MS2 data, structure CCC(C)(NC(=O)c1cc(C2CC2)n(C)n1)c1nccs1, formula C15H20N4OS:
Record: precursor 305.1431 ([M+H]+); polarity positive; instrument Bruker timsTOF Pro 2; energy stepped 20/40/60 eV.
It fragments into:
98.006 (14), 99.014 (7), 112.023 (3, C5H6NS+), 124.022 (3, C6H6NS+), 125.030 (10, C6H7NS+), 140.054 (100, C7H10NS+), 149.072 (35, C8H9N2O+), 166.098 (11, C8H12N3O+), 305.144 (2, C15H21N4OS+)
